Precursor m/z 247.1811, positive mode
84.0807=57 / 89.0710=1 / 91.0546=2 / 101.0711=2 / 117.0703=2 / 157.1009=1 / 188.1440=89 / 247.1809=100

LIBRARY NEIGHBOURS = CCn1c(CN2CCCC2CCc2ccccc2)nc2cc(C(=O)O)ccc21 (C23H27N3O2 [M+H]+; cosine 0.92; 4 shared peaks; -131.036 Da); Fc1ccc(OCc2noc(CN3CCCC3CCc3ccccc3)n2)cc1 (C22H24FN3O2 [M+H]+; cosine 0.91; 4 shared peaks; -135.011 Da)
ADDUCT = [M+H]+
FORMULA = C15H22N2O
DIAGNOSTIC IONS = 91.0546 = benzyl/tropylium
SMILES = CNC(=O)CN1CCCC1CCc1ccccc1
NAME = N-methyl-2-[2-(2-phenylethyl)pyrrolidin-1-yl]acetamide
INSTRUMENT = Bruker timsTOF Pro 2
COLLISION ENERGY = 20 eV
CCS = 156.7
